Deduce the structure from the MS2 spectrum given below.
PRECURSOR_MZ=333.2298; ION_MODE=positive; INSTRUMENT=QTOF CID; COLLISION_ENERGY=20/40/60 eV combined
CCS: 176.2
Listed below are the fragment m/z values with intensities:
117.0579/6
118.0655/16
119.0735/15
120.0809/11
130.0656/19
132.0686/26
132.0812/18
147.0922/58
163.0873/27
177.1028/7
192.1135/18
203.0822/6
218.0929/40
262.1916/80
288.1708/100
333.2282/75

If [M+H]+ is correct, the neutral compound is 333.2298 - 1.0073 = 332.2225 Da.
A 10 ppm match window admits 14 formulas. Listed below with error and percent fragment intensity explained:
C18H28N4O2 +3.9 ppm, 100%
C13H29ClN8 +6.5 ppm, 44%
C11H25FN10O +8.5 ppm, 64%
The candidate C18H28N4O2 wins on explained fragment intensity; error +3.9 ppm, RDBE 7.
Fragment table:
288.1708 C16H22N3O2+, loss of dimethylamine or ethylamine (C2H7N)
262.1916 C15H24N3O+, loss of C3H5NO
218.0929 C11H12N3O2+, loss of C7H17N
163.0873 C9H11N2O+, loss of C9H18N2O
147.0922 C9H11N2+, loss of C9H18N2O2
Explained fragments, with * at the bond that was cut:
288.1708 *C(=O)NC(=O)CNc1cccc2c1CN(C(C)C(C)C)C2
262.1916 *NC(=O)CNc1cccc2c1CN(C(C)C(C)C)C2
147.0922 *CNc1cccc2c1CN(*)C2
The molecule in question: 3-ethyl-1-(2-{[2-(3-methylbutan-2-yl)-2,3-dihydro-1H-isoindol-4-yl]amino}acetyl)urea (C18H28N4O2), SMILES CCNC(=O)NC(=O)CNc1cccc2c1CN(C(C)C(C)C)C2.
Chiral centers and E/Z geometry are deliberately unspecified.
